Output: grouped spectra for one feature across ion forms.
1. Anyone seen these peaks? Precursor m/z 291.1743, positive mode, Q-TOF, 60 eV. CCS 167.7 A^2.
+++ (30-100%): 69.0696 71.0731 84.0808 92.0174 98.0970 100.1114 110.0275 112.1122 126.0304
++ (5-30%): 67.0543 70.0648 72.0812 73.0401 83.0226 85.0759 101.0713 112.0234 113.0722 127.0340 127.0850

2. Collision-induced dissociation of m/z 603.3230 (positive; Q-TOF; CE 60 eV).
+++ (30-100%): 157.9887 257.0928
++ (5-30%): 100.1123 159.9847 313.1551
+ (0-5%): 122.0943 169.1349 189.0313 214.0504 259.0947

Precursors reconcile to 290.1670 from 291.1743 as [M+H]+, 290.1669 from 603.3230 as [2M+Na]+.
Q: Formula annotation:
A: C13H26N2O3S
Q: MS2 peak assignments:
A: from the [2M+Na]+ precursor, 257.0928 C9H18N2NaO3S+; 214.0504 C7H13NNaO3S+; 157.9887 C3H5NNaO3S+; 100.1123 C6H14N+
Q: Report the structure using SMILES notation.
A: C(CNC(=O)N(C)C(C)C1CC1)S(=O)(=O)C(C)(C)C
